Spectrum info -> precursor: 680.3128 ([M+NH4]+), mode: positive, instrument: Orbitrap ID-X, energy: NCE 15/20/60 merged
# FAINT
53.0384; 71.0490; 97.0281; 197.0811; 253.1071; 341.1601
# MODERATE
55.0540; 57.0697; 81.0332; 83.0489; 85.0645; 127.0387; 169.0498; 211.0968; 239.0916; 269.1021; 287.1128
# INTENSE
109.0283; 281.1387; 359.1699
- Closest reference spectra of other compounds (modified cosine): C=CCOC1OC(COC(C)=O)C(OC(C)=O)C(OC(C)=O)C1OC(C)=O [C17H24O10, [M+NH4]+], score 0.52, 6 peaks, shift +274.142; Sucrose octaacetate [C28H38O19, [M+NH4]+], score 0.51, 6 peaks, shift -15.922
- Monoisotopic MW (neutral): 662.2786
- Identify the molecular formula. C30H46O16
- Molecular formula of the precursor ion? C30H50NO16+
- How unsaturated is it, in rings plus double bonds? 8
- Structure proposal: CC=C(C)C(=O)OC1C(OC2(COC(=O)CC(C)C)OC(COC(=O)C(C)C)C(OC(C)=O)C2O)OC(COC(C)=O)C(O)C1O
